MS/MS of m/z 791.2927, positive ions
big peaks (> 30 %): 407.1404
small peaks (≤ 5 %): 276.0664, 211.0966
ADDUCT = [2M+Na]+
NEUTRAL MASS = 384.1508
FORMULA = C21H24N2O3S
SMILES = CC(=O)N1CCc2ccc(S(=O)(=O)N3c4ccccc4CC3C)cc2CC1
NAME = 1-{7-[(2-methyl-2,3-dihydro-1H-indol-1-yl)sulfonyl]-2,3,4,5-tetrahydro-1H-3-benzazepin-3-yl}ethan-1-one
INSTRUMENT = Bruker timsTOF Pro 2
COLLISION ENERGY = stepped 20/40/60 eV
CCS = 268.5
